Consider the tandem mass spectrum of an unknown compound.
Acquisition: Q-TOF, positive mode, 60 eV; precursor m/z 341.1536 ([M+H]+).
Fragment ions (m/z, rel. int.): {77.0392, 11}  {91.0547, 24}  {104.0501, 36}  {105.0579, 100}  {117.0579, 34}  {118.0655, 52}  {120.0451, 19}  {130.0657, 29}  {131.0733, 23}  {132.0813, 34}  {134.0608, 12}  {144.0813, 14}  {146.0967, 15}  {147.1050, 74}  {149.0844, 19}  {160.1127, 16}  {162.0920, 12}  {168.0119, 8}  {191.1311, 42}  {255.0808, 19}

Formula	C16H24N2O4S
Smiles	CCC1CN(c2ccc(S(=O)(=O)N3CCOCC3)cc2)CCO1
